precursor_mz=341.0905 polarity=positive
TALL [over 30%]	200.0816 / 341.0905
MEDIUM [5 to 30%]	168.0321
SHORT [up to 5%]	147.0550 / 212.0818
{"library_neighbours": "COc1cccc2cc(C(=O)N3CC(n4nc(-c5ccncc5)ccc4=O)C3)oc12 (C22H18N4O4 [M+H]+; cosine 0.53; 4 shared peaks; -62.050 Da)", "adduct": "[M+H]+", "candidate_formulas": "C16H13ClN6O (-2.1 ppm), C13H13F5N2O3 (-4.1 ppm), C8H20Cl2F2N6S (+5.0 ppm); 54 CHNOPSFCl formulas within 5 ppm", "formula": "C16H13ClN6O", "fragments": "200.0816 C11H10N3O+, 168.0321 C7H7ClN3+", "groups": "pyridine, pyrimidine, aryl chloride", "smiles": "n1ccc(-c2ccc(=O)n(C3CN(c4ncc(Cl)cn4)C3)n2)cc1", "instrument": "Orbitrap ID-X", "collision_energy": "NCE 20"}
